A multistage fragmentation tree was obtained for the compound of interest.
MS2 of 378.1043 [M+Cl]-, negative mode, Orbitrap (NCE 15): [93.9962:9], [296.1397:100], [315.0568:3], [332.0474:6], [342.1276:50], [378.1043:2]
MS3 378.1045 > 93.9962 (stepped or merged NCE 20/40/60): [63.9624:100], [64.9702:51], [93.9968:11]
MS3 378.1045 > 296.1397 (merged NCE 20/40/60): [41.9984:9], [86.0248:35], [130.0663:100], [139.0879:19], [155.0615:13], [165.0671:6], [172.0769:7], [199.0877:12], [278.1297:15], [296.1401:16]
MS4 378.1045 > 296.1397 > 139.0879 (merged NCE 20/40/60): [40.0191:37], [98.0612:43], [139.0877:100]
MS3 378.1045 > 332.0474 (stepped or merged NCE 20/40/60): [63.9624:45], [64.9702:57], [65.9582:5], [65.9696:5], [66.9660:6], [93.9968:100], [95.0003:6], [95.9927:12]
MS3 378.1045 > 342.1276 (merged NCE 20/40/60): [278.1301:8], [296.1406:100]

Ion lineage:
C18H21ClN3O2S- -(CH3ClS)-> C17H18N3O2- -(C10H7NO)-> C7H11N2O-
C18H21ClN3O2S- -(ClH11)-> C18H10N3O2S-
C18H21ClN3O2S- -(ClH)-> C18H20N3O2S-
formula: C18H21N3O2S
smiles: Cc1cccc2cc(C(=O)N3CSCC3C(=O)NCC3CC3)[nH]c12
